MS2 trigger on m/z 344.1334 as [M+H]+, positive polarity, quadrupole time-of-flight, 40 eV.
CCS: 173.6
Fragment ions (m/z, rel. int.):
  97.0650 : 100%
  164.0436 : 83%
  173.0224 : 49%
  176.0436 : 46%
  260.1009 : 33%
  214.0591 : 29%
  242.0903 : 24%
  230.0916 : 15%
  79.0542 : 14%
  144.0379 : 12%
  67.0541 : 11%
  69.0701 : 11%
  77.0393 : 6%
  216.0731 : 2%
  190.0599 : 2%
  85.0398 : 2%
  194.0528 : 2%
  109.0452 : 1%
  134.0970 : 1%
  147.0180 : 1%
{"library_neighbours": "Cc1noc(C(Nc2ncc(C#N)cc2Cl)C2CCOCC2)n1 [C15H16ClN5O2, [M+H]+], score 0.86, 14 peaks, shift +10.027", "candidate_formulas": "C14H16F3N5O2 (+1.5 ppm), C16H25NO3S2 (-4.3 ppm), C17H15F2N5O (+4.8 ppm), C9H19F2N7O3S (+6.7 ppm), C14H22ClN5OS (+8.1 ppm); 60 CHNOPSFCl formulas within 10 ppm", "formula": "C14H16F3N5O2", "fragments": "260.1009 C11H13F3N3O+, 242.0903 C11H11F3N3+, 214.0591 C9H7F3N3+, 176.0436 C6H5F3N3+, 164.0436 C5H5F3N3+, 97.0650 C6H9O+, 79.0542 C6H7+, 67.0541 C5H7+", "rdbe": "8", "smiles": "Cc1noc(C(Nc2nccc(C(F)(F)F)n2)C2CCOCC2)n1"}
